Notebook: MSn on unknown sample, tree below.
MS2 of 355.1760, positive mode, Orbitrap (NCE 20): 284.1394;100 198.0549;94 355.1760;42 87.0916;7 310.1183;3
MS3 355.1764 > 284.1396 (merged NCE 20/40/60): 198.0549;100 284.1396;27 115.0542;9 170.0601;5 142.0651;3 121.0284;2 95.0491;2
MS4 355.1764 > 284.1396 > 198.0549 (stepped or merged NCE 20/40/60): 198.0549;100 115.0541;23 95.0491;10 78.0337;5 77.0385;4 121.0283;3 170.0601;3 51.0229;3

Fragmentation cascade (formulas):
C19H23N4O3+ -(C3H5NO)-> C16H18N3O2+ -(C4H10N2)-> C12H8NO2+
{"adduct": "[M+H]+", "formula": "C19H22N4O3", "smiles": "CCNC(=O)N1CCN(C(=O)c2cnccc2Oc2ccccc2)CC1"}
